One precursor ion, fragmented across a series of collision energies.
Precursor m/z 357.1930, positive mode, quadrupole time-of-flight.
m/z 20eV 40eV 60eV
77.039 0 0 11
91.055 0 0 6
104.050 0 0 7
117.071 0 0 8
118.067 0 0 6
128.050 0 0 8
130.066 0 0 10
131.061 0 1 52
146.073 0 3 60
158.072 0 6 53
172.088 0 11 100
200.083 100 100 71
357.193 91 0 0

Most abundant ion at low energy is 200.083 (C11H10N3O+); at high energy it is 172.088 (C10H10N3+).
Q: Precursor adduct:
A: [M+H]+
Q: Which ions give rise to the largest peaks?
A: 200.083 C11H10N3O+; 172.088 C10H10N3+; 158.072 C9H8N3+; 146.073 C8H8N3+; 77.039 C6H5+
Q: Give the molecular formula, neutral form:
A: C19H24N4O3
Q: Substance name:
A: 3-{1-[3-(4-phenyl-4H-1,2,4-triazol-3-yl)propanoyl]piperidin-3-yl}propanoic acid
Q: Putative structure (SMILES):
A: O=C(CCc1nncn1-c1ccccc1)N1CCCC(CCC(=O)O)C1
